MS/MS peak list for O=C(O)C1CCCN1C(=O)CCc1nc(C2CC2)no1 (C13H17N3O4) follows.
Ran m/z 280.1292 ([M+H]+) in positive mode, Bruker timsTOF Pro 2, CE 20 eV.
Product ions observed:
strong (>30%): 165.067 [C8H9N2O2+] 280.129 [C13H18N3O4+]
medium (5-30%): 198.077 137.072 [C7H9N2O+] 116.071 [C5H10NO2+] 70.065 [C4H8N+] 234.124 [C12H16N3O2+] 83.060 [C4H7N2+]
weak (<5%): 84.045 [C4H6NO+] 109.077 [C6H9N2+] 262.119 [C13H16N3O3+] 95.061 [C5H7N2+]
